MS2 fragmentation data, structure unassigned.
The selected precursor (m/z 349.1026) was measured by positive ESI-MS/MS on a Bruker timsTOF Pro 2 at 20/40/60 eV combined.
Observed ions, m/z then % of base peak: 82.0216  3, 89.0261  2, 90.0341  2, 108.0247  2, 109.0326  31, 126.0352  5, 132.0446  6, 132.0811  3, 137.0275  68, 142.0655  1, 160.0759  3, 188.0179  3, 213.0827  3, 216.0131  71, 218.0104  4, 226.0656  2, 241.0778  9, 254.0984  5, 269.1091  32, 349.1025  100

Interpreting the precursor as [M+H]+ gives M = 349.1026 - 1.0073, i.e. 348.0953 Da.
Elemental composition C17H17FN2O3S (+2.7 ppm, RDBE 10), picked from 108 formulas within 10 ppm.
Which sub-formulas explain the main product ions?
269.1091 C16H14FN2O+, loss of CH4O2S
254.0984 C16H13FNO+, loss of CH5NO2S
241.0778 C14H10FN2O+, loss of C3H8O2S
216.0131 C8H7FNO3S+, loss of C9H11N
132.0446 C8H6NO+, loss of C9H12FNO2S
Observed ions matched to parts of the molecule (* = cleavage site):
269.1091 *Nc1cc(C(=O)N2CCCc3ccccc32)ccc1F
254.0984 *c1cc(C(=O)N2CCCc3ccccc32)ccc1F
216.0131 *C(=O)c1ccc(F)c(NS(C)(=O)=O)c1
Formula C17H17FN2O3S - structure CS(=O)(=O)Nc1cc(C(=O)N2CCCc3ccccc32)ccc1F.
